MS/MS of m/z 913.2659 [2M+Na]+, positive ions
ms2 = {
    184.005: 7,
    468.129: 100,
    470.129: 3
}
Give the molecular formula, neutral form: C23H27NO4S2
Major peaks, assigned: 184.005 C5H7NNaO3S+
What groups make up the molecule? amide; sulfone; thioether; benzene ring
Structure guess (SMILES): O=C(C(Sc1ccccc1)c1ccccc1)N(CC1CCCO1)C1CCS(=O)(=O)C1
Common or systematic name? N-(1,1-dioxo-1lambda6-thiolan-3-yl)-N-[(oxolan-2-yl)methyl]-2-phenyl-2-(phenylsulfanyl)acetamide
Which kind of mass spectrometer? Bruker timsTOF Pro 2
Which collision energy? 20/40/60 eV combined
CCS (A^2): 288.3
